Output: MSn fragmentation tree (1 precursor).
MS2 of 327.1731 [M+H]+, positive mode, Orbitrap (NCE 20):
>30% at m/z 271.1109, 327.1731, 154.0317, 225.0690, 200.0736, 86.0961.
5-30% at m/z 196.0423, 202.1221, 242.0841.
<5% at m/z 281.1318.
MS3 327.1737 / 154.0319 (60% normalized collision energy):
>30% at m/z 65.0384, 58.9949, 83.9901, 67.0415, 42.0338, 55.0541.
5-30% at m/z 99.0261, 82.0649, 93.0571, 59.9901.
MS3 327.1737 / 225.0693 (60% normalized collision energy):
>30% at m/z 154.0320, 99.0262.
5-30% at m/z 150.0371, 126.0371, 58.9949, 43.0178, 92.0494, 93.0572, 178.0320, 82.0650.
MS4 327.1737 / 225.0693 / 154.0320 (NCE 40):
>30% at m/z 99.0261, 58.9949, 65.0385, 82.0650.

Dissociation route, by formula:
C16H27N2O3S+, minus C9H19NO2 gives C7H8NOS+
C16H27N2O3S+, minus C6H14O gives C10H13N2O2S+, minus C3H5NO gives C7H8NOS+
{"formula": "C16H26N2O3S", "smiles": "CCOC(=O)c1cc(CC)sc1NC(=O)CCNC(C)(C)C"}
